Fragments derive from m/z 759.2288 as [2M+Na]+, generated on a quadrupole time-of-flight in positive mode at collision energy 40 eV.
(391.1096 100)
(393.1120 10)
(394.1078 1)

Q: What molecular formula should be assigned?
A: C20H20N2O3S
Q: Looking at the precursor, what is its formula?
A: C40H40N4NaO6S2+
